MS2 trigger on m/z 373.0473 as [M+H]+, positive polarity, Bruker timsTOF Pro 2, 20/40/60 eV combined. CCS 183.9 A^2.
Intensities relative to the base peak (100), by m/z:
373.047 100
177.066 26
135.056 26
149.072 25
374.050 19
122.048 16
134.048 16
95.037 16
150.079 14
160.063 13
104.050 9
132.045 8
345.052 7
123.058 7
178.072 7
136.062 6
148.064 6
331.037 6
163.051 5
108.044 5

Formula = C15H11F3N2O4S
Smiles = c1(F)c(S(=O)(=O)Nc2ccc3c(c2)NC(=O)C(C)O3)ccc(F)c1F
